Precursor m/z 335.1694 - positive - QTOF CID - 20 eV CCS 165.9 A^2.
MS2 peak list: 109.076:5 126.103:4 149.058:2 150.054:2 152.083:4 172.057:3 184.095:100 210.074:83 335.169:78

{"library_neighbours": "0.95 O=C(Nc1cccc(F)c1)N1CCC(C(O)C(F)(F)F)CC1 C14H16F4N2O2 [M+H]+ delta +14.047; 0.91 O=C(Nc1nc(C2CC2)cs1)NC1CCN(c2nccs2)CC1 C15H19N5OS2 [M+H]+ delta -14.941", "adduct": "[M+H]+", "formula": "C14H21F3N4O2", "rdbe": "5", "smiles": "Cn1cc(CCNC(=O)N2CCC(C(O)C(F)(F)F)CC2)cn1"}
